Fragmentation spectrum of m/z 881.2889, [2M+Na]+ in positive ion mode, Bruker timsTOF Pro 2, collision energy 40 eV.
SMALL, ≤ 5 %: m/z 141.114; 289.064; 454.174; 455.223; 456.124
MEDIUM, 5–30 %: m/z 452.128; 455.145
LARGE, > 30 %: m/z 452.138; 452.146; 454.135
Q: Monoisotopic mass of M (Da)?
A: 429.1489
Q: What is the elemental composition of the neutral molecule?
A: C19H28ClN3O4S
Q: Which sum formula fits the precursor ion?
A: C38H56Cl2N6NaO8S2+
